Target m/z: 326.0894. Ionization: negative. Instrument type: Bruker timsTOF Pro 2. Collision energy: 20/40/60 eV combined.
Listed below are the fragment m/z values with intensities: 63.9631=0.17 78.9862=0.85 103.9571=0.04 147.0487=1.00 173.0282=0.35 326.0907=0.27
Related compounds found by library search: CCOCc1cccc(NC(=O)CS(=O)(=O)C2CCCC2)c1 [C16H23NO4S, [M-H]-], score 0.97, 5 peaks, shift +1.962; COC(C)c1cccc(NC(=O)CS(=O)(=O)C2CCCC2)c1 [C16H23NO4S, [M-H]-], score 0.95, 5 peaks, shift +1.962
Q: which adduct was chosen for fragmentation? [M-H]-
Candidate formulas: C15H21NO3S2 (+1.2 ppm), C11H17F3N3O3P (+2.2 ppm), C9H18ClN5O6 (+6.5 ppm), C18H15ClFN3 (+8.6 ppm), C11H19ClFN3O5 (-9.3 ppm); 58 CHNOPSFCl formulas within 10 ppm
Composition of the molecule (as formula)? C15H21NO3S2
Major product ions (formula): 173.0282 C7H9O3S-, 147.0487 C6H11O2S-, 103.9571 C2O3S-, 78.9862 CH3O2S-, 63.9631 O2S-
Functional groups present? amide; sulfone; thioether; benzene ring
Deduced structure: c1(CSC)ccc(NC(=O)CS(=O)(=O)C2CCCC2)cc1
